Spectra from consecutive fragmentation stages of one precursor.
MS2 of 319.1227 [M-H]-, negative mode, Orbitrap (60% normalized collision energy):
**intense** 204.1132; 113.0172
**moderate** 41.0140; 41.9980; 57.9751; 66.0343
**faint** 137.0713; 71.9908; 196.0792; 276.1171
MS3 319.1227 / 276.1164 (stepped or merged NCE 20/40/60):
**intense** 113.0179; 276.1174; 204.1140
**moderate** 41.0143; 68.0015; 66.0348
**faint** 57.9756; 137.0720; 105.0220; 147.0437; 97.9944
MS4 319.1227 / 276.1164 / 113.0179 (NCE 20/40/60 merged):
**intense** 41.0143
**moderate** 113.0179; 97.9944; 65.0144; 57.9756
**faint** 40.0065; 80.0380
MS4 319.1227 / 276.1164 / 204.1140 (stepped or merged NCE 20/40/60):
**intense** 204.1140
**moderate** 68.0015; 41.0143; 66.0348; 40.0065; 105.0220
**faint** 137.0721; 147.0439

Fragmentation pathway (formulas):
C15H19N4O2S-, minus CHNO gives C14H18N3OS-, minus C10H13NO gives C4H5N2S-
1. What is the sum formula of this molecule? C15H20N4O2S
2. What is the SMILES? CC(C)CC(C(=O)Nc1nc(CC(N)=O)cs1)n1cccc1
3. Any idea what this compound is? N-[4-(2-amino-2-oxoethyl)-1,3-thiazol-2-yl]-4-methyl-2-(1H-pyrrol-1-yl)pentanamide
